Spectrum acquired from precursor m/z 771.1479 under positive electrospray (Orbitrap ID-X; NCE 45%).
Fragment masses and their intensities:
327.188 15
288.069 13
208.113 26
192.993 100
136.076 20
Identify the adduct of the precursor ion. [M+Na]+. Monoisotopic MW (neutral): 748.1583. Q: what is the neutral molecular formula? C37H36N2O9S3. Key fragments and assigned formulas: 208.113 C15H14N+, 192.993 C7H6NaO3S+. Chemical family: Phenylmethylamines. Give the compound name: Brillant blue. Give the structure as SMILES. CCN(Cc1cccc(S(=O)(=O)[O-])c1)c1ccc(C(=C2C=CC(=[N+](CC)Cc3cccc(S(=O)(=O)O)c3)C=C2)c2ccccc2S(=O)(=O)O)cc1.
